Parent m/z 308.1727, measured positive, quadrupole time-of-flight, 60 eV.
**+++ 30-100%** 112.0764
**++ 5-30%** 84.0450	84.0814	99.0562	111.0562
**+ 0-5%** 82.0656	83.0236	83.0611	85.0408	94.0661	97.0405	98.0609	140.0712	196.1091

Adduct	[M+H]+
Neutral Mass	307.1644
Formula	C14H21N5O3
Fragments	112.0764 C6H10NO+; 111.0562 C5H7N2O+; 99.0562 C4H7N2O+; 84.0814 C5H10N+; 84.0450 C4H6NO+
Groups	tertiary amine; morpholine
Name	(2R,6R)-2-methyl-6-(5-methyl-1,3,4-oxadiazol-2-yl)-4-{[5-(propan-2-yl)-1,2,4-oxadiazol-3-yl]methyl}morpholine
Smiles	Cc1nnc(C2CN(Cc3noc(C(C)C)n3)CC(C)O2)o1
